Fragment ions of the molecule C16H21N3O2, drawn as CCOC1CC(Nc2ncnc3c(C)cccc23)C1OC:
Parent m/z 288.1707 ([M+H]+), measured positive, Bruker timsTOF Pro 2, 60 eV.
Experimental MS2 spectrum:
- Mid-size peaks (5-30%): 184.0877
- Big peaks (>30%): 116.0499 / 131.0610 / 132.0686 / 143.0611 / 159.0909 / 160.0895 / 172.0878
